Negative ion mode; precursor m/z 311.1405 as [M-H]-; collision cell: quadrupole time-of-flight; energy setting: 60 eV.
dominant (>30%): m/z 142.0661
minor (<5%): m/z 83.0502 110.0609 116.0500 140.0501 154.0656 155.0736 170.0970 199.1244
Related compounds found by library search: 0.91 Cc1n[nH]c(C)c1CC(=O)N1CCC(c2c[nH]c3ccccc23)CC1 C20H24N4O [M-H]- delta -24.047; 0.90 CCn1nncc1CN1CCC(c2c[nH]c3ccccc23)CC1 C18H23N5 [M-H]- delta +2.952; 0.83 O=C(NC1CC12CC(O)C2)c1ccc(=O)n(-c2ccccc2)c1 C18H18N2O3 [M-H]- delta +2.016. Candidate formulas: C18H20N2O3 (+1.2 ppm), C13H21ClN6O (+4.0 ppm), C13H29ClN2S2 (+5.5 ppm); 37 CHNOPSFCl formulas within 10 ppm. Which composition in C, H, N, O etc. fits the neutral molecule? C18H20N2O3. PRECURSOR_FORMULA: C18H19N2O3-. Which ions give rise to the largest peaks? 199.1244 C13H15N2-, 170.0970 C12H12N-, 142.0661 C10H8N-, 140.0501 C10H6N-, 116.0500 C8H6N-. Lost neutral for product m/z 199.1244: C5H4O3. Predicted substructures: carboxylic acid; amide; benzene ring; indole; piperidine. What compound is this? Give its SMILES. O=C(O)C1(C(=O)N2CCC(c3c[nH]c4ccccc34)CC2)CC1. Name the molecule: 1-[4-(1H-indol-3-yl)piperidine-1-carbonyl]cyclopropane-1-carboxylic acid.
